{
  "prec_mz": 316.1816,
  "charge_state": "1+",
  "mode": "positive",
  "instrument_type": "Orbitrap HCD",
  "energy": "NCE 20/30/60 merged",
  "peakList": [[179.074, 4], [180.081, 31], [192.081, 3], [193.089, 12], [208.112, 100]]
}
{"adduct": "[M+H]+", "neutral_mass": "315.1735", "precursor_ion": "C21H22N3+", "fragments": "208.112 C15H14N+; 193.089 C14H11N+; 180.081 C13H10N+; 179.074 C13H9N+", "formula": "C21H21N3", "rdbe": "13", "class": "Organoheterocyclic compounds > Indoles and derivatives > Carbazoles", "groups": "secondary amine; benzene ring; pyridine; indole", "name": "cmp-5", "smiles": "CCn1c2ccccc2c2cc(CNCc3ccccn3)ccc21"}
